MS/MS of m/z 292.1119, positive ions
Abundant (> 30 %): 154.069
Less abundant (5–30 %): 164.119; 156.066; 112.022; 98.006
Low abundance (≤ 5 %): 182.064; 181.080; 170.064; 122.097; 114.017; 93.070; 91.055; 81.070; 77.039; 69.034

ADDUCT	[M+H]+
FORMULA	C14H17N3O2S
PRECURSOR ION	C14H18N3O2S+
GROUPS	thiazole
SMILES	O=c1sc2c(n1Cc1noc(C3CC3)n1)CCC(C)C2
INSTRUMENT	Bruker timsTOF Pro 2
COLLISION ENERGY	40 eV
CCS	165.7
